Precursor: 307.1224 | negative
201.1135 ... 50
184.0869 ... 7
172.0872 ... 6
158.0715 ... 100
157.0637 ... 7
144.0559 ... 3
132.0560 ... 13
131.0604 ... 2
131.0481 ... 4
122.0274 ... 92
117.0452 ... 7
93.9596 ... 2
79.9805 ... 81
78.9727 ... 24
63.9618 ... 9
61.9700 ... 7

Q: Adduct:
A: [M-H]-
Q: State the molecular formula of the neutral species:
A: C14H20N4O2S
Q: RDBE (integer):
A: 7
Q: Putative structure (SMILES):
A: CCCS(=O)(=O)N1CCN(c2nc3ccccc3[nH]2)CC1
Q: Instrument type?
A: Orbitrap ID-X
Q: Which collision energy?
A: NCE 60%
